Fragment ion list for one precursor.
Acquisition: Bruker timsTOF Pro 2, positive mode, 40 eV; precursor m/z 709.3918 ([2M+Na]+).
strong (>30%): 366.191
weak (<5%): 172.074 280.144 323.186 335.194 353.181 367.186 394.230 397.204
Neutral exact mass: 343.2008. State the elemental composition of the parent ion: C36H50N10NaO4+. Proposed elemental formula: C18H25N5O2. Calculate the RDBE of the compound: 9. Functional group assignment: amide. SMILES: Cc1cc(C(=O)NCC2CCC(c3nc(C4CC4)n[nH]3)O2)c(C)n1C.
